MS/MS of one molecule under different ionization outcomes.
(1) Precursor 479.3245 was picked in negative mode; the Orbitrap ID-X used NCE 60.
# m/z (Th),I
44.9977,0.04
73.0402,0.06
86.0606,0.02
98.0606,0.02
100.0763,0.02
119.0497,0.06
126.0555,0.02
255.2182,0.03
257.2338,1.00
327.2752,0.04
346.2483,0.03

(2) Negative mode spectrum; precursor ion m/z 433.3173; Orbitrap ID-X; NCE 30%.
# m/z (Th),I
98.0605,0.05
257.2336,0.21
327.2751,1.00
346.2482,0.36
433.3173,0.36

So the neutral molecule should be 434.3263 from 479.3245 as [M+HCOO]-; 434.3246 from 433.3173 as [M-H]-.
1. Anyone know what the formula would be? C24H42N4O3
2. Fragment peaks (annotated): from the [M+HCOO]- precursor, 327.2752 C17H35N4O2-; 257.2338 C13H29N4O-; 119.0497 C8H7O-
3. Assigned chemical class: Carboxylic acids and derivatives / Amino acids, peptides, and analogues
4. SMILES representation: CCCC(=O)NC(Cc1ccc(O)cc1)C(=O)NCCCCCCCNCCCCN
5. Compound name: Philanthotoxin-74
